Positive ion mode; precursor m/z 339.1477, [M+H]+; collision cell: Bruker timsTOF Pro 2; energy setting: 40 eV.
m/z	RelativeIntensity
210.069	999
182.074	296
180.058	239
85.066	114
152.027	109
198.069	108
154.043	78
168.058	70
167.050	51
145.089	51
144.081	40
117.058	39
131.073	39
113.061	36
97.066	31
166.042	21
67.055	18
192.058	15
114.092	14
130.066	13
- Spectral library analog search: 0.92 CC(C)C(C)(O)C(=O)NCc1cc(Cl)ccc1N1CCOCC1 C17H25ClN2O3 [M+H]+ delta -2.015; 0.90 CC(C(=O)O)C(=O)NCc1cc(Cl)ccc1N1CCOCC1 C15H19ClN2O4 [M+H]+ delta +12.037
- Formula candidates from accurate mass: C17H23ClN2O3 (+2.1 ppm), C15H25ClF2N2S (+2.7 ppm), C18H18N4O3 (+7.5 ppm), C18H26O2S2 (+8.9 ppm), C15H22ClF3N2O (+9.3 ppm); 55 CHNOPSFCl formulas within 10 ppm
- Molecular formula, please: C17H23ClN2O3
- Predicted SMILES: O=C(NCc1cc(Cl)ccc1N1CCOCC1)C1CCOCC1
- Best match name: N-{[5-chloro-2-(morpholin-4-yl)phenyl]methyl}oxane-4-carboxamide
